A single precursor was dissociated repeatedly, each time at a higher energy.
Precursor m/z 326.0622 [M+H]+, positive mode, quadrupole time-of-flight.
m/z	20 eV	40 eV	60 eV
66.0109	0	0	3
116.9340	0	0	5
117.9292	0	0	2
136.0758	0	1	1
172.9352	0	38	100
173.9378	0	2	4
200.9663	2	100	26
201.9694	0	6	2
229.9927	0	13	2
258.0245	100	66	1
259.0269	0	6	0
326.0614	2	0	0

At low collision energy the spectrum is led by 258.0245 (C9H13BrN3O+); at high energy, 172.9352 (C4H2BrN2O+) takes over.
Fragment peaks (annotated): 258.0245 C9H13BrN3O+, 229.9927 C7H9BrN3O+, 200.9663 C6H6BrN2O+, 172.9352 C4H2BrN2O+. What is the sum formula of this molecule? C12H16BrN5O. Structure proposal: CCn1cc(Br)c(C(=O)N(C)CCn2cccn2)n1.
